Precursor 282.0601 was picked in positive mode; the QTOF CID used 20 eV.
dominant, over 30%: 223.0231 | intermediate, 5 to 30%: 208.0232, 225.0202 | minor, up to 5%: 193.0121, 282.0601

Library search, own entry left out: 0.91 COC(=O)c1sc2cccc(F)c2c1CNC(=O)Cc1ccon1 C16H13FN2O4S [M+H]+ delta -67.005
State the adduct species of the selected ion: [M+H]+
Write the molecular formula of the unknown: C13H12FNO3S
Determine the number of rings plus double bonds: 8
Structure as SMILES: COC(=O)c1sc2cccc(F)c2c1CNC(C)=O
